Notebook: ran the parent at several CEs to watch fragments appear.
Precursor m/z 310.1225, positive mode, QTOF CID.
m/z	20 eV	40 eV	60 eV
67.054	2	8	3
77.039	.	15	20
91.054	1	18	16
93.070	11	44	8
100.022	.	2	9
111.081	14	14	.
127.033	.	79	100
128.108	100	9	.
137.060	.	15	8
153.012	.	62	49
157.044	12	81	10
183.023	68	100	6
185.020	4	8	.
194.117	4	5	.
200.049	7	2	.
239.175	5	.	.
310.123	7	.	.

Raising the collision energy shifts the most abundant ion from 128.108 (C7H14NO+) to 127.033 (C5H7N2S+).
Determine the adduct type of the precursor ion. [M+H]+. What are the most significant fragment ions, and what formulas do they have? 183.023 C7H7N2O2S+, 157.044 C6H9N2OS+, 153.012 C6H5N2OS+, 137.060 C8H9O2+, 128.108 C7H14NO+, 127.033 C5H7N2S+, 111.081 C7H11O+, 93.070 C7H9+. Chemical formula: C14H19N3O3S. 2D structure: c1(NC(=O)NC2CC(CO)C3CC23)nc2c(s1)COCC2.
